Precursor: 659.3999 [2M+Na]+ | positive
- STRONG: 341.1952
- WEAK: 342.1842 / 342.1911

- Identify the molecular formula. C17H26N4O2
- Assign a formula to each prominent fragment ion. 341.1952 C17H26N4NaO2+
- MS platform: Bruker timsTOF Pro 2
- Collision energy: 20 eV
- CCS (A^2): 245.6
